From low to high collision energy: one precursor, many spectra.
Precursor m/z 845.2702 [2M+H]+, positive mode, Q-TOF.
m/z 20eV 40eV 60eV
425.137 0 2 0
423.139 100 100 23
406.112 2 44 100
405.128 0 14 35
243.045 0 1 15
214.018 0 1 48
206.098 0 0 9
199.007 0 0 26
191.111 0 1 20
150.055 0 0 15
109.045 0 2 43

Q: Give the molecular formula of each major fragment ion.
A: 406.112 C20H21FNO5S+; 405.128 C20H22FN2O4S+; 150.055 C8H8NO2+
Q: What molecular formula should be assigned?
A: C20H23FN2O5S
Q: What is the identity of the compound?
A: 5-({3-[(4-fluorophenyl)methyl]-3-(hydroxymethyl)pyrrolidin-1-yl}sulfonyl)-2-methoxybenzamide
Q: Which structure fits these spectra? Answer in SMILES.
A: COc1ccc(S(=O)(=O)N2CCC(CO)(Cc3ccc(F)cc3)C2)cc1C(N)=O
